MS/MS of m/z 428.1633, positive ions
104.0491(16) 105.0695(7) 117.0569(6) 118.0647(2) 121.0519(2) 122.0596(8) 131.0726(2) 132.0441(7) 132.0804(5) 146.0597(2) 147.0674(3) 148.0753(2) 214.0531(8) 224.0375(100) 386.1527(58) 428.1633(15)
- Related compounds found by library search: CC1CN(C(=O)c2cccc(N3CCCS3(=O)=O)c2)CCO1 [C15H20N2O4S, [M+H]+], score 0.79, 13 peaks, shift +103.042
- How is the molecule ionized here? [M+H]+
- Neutral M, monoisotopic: 427.1566
- Anyone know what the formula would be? C22H25N3O4S
- What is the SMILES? CC(=O)c1ccc(N2CCN(C(=O)c3cccc(N4CCCS4(=O)=O)c3)CC2)cc1
- MS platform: Orbitrap ID-X
- Which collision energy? stepped or merged NCE 20/30/60
